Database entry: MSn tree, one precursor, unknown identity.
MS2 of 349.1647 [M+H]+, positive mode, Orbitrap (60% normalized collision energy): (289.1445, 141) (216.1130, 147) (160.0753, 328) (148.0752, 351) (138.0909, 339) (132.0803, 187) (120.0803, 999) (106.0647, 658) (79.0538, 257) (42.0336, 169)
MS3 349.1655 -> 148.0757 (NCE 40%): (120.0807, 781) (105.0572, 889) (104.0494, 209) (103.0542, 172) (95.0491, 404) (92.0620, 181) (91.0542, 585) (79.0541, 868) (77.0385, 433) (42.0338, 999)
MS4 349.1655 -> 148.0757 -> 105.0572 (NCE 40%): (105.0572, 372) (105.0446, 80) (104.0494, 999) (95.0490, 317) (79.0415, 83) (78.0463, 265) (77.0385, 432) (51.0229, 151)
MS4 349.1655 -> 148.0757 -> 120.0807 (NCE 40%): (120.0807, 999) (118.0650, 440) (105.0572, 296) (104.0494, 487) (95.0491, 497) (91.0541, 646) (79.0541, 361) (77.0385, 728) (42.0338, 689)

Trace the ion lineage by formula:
C20H21N4O2+ -(C11H11N3O)-> C9H10NO+ -(C2H3O)-> C7H7N+
C20H21N4O2+ -(C11H11N3O)-> C9H10NO+ -(CO)-> C8H10N+
Formula: C20H20N4O2
Smiles: CN(C)c1cccc(-c2nc(C3CC(=O)N(c4ccccc4)C3)no2)c1
Name: 4-{5-[3-(dimethylamino)phenyl]-1,2,4-oxadiazol-3-yl}-1-phenylpyrrolidin-2-one
